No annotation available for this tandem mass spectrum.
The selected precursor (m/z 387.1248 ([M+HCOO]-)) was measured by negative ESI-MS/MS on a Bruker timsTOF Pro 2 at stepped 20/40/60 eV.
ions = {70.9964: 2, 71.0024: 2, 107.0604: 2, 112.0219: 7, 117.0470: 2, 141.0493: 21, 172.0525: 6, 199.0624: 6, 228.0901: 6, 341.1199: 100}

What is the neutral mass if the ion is [M+HCOO]-? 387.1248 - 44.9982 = 342.1266 Da.
Mass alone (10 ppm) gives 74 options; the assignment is C16H18N6OS, error +0.9 ppm, RDBE 11.
Assigned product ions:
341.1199 C16H17N6OS-, loss of formic acid from the adduct (CH2O2)
228.0901 C11H10N5O-, loss of C6H9NO2S
199.0624 C10H7N4O-, loss of C7H12N2O2S
141.0493 C6H9N2S-, loss of C11H10N4O3
112.0219 C5H6NS-, loss of C12H13N5O3
Structural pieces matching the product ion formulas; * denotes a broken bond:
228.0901 *CNC(=O)NCc1cccc(-n2cncn2)c1
199.0624 *C(=O)NCc1cccc(-n2cncn2)c1
141.0493 *NCc1sc(C)nc1C
112.0219 *c1sc(C)nc1C
Final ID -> Cc1nc(C)c(CNC(=O)NCc2cccc(-n3cncn3)c2)s1 | C16H18N6OS
